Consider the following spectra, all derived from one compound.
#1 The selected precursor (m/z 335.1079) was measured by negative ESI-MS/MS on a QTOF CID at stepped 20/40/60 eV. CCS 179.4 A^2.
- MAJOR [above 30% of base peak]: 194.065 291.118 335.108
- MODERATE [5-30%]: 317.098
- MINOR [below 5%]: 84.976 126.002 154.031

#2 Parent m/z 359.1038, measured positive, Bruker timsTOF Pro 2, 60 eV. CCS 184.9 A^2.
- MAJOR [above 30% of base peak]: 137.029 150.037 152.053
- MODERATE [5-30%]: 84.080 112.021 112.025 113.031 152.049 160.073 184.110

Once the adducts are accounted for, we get 336.1152 from 335.1079 as [M-H]-; 336.1146 from 359.1038 as [M+Na]+.
1. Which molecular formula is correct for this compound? C16H20N2O4S
2. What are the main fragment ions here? from the [M+Na]+ precursor, 160.073 C8H11NNaO+; 150.037 C8H8NS+; 137.029 C7H7NS+; 112.021 C5H6NS+; 84.080 C5H10N+
3. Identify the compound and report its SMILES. O=C(O)C1C2CCCC2CN1C(=O)c1csc(C2CCCO2)n1
4. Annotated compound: 2-[2-(oxolan-2-yl)-1,3-thiazole-4-carbonyl]-octahydrocyclopenta[c]pyrrole-1-carboxylic acid
